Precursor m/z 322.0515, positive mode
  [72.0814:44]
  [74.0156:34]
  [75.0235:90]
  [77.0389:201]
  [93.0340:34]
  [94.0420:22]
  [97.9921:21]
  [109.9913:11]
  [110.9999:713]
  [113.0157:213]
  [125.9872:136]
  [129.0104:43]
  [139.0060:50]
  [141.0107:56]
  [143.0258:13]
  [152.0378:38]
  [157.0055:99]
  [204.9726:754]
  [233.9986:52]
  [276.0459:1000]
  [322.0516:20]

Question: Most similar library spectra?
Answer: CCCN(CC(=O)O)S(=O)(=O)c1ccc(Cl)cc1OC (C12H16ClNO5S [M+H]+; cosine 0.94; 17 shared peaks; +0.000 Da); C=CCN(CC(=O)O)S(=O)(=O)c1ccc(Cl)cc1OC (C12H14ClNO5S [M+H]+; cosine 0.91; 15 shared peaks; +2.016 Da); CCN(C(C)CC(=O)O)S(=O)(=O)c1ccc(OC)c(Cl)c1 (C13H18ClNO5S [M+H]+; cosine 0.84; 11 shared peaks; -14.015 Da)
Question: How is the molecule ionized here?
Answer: [M+H]+
Question: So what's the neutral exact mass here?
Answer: 321.0438
Question: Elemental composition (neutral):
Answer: C12H16ClNO5S
Question: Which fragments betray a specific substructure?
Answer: 77.0389 = phenyl
Question: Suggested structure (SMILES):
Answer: O(C)c1ccc(Cl)cc1S(=O)(=O)N(CCC)CC(=O)O
Question: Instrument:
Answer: Bruker timsTOF Pro 2
Question: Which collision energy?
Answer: 20/40/60 eV combined
Question: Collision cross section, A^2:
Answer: 161.9
